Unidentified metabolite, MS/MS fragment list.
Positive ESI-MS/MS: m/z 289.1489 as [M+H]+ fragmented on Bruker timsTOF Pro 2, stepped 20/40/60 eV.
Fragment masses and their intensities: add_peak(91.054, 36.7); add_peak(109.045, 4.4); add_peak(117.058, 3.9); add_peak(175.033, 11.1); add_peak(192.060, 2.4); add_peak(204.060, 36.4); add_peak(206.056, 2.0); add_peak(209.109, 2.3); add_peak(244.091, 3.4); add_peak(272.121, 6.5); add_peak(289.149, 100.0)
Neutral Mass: 288.1409
Precursor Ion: C15H21N4S+
Fragments: 204.060 C10H10N3S+; 175.033 C9H7N2S+; 91.054 C7H7+
Diagnostic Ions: 91.054 = benzyl/tropylium
Formula: C15H20N4S
Rdbe: 8
Groups: primary amine, benzene ring, pyrrolidine
Smiles: CC1(CN)CCN(c2nnc(Cc3ccccc3)s2)C1
